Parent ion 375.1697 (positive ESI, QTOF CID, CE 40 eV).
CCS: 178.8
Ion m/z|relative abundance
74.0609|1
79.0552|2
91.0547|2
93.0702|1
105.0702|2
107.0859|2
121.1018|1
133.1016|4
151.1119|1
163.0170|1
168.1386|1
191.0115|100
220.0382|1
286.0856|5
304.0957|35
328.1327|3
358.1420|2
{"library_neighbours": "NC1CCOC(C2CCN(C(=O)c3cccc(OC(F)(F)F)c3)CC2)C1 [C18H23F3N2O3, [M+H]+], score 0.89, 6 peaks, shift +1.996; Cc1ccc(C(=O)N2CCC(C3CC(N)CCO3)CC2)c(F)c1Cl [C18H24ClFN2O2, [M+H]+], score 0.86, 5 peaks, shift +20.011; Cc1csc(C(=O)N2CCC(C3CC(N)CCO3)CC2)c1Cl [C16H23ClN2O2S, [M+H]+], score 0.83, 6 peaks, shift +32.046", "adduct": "[M+H]+", "candidate_formulas": "C18H22F4N2O2 (+1.8 ppm), C15H24ClFN6O2 (-2.4 ppm), C16H27F4O3P (-2.6 ppm), C15H26F4N2O2S (-7.2 ppm); 91 CHNOPSFCl formulas within 10 ppm", "formula": "C18H22F4N2O2", "precursor_ion": "C18H23F4N2O2+", "fragments": "328.1327 C17H18F4NO+; 304.0957 C14H14F4NO2+; 286.0856 C14H12F4NO+; 191.0115 C8H3F4O+; 133.1016 C10H13+", "smiles": "NC1CCOC(C2CCN(C(=O)c3cccc(C(F)(F)F)c3F)CC2)C1"}
